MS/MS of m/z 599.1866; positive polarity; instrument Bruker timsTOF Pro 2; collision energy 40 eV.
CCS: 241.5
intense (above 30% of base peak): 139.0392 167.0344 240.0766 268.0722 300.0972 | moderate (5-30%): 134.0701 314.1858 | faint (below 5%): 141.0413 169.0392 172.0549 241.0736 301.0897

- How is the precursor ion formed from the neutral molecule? [2M+H]+
- Neutral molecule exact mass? 299.0906
- What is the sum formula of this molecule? C15H13N3O4
- Assigned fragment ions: 300.0972 C15H14N3O4+, 167.0344 C8H7O4+, 139.0392 C7H7O3+
- Write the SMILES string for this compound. COC(=O)Cc1occc1C(=O)Nc1ccc2[nH]ncc2c1
- Name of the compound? methyl 2-{3-[(1H-indazol-5-yl)carbamoyl]furan-2-yl}acetate
